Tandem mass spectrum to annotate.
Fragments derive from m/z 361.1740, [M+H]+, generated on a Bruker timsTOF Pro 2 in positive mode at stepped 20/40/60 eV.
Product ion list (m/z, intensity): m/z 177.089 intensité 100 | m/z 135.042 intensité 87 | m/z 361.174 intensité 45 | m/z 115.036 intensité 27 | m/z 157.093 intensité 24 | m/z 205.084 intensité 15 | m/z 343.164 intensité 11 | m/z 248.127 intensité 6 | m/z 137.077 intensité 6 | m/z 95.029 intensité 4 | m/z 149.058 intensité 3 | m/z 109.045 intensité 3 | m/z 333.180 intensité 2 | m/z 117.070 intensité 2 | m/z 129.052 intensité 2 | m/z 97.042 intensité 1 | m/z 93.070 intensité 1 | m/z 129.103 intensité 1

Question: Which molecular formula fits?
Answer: C17H23F3N2O3
Question: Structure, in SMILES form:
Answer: CC(C)N1C(=O)CC(NC(=O)C2C3CCC(CC3)C2C(F)(F)F)C1=O
